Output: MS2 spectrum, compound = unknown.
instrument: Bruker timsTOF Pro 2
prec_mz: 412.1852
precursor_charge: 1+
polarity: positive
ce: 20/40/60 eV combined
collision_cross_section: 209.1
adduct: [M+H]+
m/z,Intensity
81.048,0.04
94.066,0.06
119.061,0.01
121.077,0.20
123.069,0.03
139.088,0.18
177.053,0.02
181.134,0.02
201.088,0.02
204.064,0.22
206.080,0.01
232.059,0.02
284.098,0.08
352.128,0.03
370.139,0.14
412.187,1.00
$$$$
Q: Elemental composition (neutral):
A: C20H24F3N3O3
Q: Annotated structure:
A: c1nn(C(C)C)cc1C1OCCC1C(=O)Nc1ccc(OCC(F)(F)F)c(C)c1
Q: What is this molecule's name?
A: (2S,3S)-N-[3-methyl-4-(2,2,2-trifluoroethoxy)phenyl]-2-[1-(propan-2-yl)-1H-pyrazol-4-yl]oxolane-3-carboxamide
